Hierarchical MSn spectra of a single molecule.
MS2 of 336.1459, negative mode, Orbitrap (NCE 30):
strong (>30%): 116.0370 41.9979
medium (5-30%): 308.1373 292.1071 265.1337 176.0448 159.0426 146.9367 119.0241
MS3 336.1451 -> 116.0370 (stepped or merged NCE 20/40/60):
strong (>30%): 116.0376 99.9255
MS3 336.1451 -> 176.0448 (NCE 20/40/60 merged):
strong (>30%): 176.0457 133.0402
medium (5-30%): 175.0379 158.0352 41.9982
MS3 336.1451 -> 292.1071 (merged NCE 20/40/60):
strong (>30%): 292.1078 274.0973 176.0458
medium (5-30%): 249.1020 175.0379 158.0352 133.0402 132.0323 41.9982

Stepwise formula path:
C18H18N5O2- -(CH4N2)-> C17H14N3O2-
Q: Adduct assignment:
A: [M-H]-
Q: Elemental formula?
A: C18H19N5O2
Q: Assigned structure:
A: CC(C)(C)c1ccc(Oc2nnnn2-c2ccc(C(N)=O)cc2)cc1
